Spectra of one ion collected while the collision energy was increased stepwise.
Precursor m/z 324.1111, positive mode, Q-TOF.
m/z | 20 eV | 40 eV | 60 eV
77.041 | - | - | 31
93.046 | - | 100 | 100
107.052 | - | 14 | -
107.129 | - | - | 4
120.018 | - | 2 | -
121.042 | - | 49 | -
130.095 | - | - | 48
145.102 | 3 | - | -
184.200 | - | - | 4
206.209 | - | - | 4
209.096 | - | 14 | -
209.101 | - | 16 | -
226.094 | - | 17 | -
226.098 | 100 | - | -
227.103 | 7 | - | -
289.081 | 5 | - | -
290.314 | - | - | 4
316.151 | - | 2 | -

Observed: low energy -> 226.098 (C13H12N3O+) base peak; high energy -> 93.046 (C5H5N2+) base peak.
ADDUCT: [M+NH4]+
FRAGMENTS: 226.098 C13H12N3O+; 93.046 C5H5N2+
FORMULA: C13H14N4O3S
SMILES: Cc1cnc(C(=O)Nc2ccc(CS(N)(=O)=O)cc2)cn1
